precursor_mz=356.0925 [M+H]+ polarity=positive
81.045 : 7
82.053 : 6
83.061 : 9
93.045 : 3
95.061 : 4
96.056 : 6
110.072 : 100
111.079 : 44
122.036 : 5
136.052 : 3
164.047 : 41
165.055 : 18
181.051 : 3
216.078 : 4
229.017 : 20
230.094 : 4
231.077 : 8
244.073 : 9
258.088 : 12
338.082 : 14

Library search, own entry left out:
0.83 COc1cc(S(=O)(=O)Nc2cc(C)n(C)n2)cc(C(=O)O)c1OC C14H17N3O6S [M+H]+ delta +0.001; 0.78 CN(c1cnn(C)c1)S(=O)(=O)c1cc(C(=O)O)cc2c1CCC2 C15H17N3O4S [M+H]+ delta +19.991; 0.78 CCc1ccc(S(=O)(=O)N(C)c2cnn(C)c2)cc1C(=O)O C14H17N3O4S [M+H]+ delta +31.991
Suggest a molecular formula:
C14H17N3O6S
Annotated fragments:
338.082 C14H16N3O5S+, 229.017 C9H9O5S+, 165.055 C9H9O3+, 111.079 C7H11O+, 110.072 C5H8N3+
Degree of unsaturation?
8
Canonical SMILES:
COc1cc(S(=O)(=O)N(C)c2ccn(C)n2)cc(C(=O)O)c1OC
Instrument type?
Bruker timsTOF Pro 2
CE:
40 eV
